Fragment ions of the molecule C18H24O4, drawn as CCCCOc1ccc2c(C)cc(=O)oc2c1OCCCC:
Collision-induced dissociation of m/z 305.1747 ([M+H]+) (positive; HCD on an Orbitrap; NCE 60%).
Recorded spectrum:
{"peakList": {"91.0540": 123,"103.0540": 288,"119.0490": 261,"131.0489": [21, "C9H7O+"],"137.0596": 93,"147.0439": [550, "C9H7O2+"],"164.0468": [44, "C9H8O3+"],"175.0391": [39, "C10H7O3+"],"192.0417": [176, "C10H8O4+"],"193.0495": [999, "C10H9O4+"],"205.0497": [31, "C11H9O4+"]}}
